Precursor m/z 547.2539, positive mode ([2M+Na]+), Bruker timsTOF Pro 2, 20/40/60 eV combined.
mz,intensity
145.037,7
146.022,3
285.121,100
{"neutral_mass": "262.1317", "formula": "C14H18N2O3", "fragments": "285.121 C14H18N2NaO3+, 145.037 C6H6N2NaO+", "groups": "carboxylic acid, amide, pyridine", "smiles": "O=C(O)CC1(NC(=O)c2ccccn2)CCCCC1"}
